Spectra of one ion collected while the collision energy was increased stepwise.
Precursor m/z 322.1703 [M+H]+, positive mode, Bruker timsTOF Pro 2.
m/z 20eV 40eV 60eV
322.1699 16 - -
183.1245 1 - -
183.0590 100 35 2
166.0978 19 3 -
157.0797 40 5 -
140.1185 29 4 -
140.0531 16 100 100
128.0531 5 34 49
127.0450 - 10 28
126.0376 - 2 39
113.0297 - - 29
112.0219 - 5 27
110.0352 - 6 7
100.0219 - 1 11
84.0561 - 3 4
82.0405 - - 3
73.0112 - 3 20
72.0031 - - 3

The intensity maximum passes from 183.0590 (C8H11N2OS+) at low energy to 140.0531 (C7H10NS+) at high energy.
1. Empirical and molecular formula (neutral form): C15H23N5OS
2. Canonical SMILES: Cc1csc(C(C)CNC(=O)Nc2cnn(CC(C)C)c2)n1
